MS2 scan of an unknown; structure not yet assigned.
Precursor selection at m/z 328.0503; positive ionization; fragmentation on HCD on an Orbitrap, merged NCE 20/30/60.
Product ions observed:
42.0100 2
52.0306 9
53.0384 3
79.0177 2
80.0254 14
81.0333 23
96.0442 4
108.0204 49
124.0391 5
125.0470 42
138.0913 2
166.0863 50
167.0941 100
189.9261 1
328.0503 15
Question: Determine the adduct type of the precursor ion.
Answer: [M+H]+
Question: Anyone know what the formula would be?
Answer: C15H15Cl2NO3
Question: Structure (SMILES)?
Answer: CC(C)NC(=O)c1ccc(COc2cc(Cl)ccc2Cl)o1
